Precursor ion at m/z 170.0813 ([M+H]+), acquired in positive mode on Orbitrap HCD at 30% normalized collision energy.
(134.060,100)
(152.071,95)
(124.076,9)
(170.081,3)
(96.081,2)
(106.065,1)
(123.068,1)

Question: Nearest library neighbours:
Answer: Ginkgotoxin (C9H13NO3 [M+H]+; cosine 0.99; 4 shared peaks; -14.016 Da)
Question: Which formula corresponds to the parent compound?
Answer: C8H11NO3
Question: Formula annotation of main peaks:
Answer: 152.071 C8H10NO2+, 134.060 C8H8NO+, 124.076 C7H10NO+
Question: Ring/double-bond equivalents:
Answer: 4
Question: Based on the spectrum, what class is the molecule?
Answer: Organoheterocyclic compounds > Pyridines and derivatives > Pyridoxines
Question: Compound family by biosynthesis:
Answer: Alkaloids > Nicotinic acid alkaloids
Question: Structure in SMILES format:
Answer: Cc1ncc(CO)c(CO)c1O
Question: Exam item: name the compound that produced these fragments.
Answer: pyridoxine
Question: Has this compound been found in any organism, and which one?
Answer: Homo sapiens, Escherichia coli
